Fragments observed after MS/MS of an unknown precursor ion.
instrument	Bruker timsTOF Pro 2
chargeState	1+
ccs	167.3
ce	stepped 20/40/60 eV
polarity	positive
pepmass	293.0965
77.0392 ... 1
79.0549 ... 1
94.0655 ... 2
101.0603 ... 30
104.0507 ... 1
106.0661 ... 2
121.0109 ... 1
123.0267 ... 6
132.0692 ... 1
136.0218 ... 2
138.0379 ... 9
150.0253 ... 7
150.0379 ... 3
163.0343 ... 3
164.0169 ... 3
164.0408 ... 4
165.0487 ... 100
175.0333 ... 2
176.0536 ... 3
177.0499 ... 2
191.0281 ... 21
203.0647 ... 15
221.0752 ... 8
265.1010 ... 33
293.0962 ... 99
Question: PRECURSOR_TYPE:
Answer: [M+H]+
Question: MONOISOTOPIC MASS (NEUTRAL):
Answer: 292.0882
Question: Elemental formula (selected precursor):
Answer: C14H17N2O3S+
Question: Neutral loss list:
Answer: CO (carbon monoxide) to 265.1010
Question: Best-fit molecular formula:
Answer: C14H16N2O3S
Question: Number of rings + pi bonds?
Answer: 8
Question: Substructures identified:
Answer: amide, benzene ring, thiazole
Question: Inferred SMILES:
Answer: Cc1ccc2nc(NC(=O)C3OCCOC3C)sc2c1
